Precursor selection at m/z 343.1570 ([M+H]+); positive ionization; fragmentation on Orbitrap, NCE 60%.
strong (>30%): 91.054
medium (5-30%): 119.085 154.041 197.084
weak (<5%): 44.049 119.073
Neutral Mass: 342.1499
Precursor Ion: C20H24ClN2O+
Formula: C20H23ClN2O
Groups: amide, aniline nitrogen, benzene ring, piperazine, aryl chloride
Smiles: CCC(C(=O)N1CCN(c2cccc(Cl)c2)CC1)c1ccccc1
